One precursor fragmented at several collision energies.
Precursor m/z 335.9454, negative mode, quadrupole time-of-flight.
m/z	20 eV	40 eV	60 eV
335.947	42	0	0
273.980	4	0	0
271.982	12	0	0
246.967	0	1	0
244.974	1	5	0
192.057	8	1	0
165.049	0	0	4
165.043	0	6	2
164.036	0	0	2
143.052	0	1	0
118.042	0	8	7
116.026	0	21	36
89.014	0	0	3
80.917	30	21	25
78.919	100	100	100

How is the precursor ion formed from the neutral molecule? [M-H]-
Q: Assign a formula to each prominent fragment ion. 116.026 C6H2N3-; 78.919 Br-
Provide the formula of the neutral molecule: C12H8BrN3O2S
Any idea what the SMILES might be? Brc1ccccc1S(=O)(=O)Nc1cc(C#N)ccn1
